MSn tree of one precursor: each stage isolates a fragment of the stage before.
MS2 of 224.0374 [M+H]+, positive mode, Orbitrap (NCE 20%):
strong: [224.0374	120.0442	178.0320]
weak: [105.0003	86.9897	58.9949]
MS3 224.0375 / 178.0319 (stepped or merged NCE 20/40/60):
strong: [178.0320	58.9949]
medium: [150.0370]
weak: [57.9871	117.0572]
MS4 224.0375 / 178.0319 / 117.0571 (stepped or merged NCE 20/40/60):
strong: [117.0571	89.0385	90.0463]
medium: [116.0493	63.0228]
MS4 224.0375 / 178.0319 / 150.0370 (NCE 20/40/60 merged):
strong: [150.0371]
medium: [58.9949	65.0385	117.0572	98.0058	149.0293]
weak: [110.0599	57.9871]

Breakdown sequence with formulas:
C10H10NO3S+, minus CH2O2 gives C9H8NOS+, minus CHOS gives C8H7N+
C10H10NO3S+, minus CH2O2 gives C9H8NOS+, minus CO gives C8H8NS+
{"formula": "C10H9NO3S", "class": "Carboxylic acids and derivatives", "smiles": "O=C(O)C1CSC(c2ccccc2O)=N1", "name": "Dihydroaeruginoic acid", "reported_from": "Zymoseptoria tritici, Septoria tritici"}
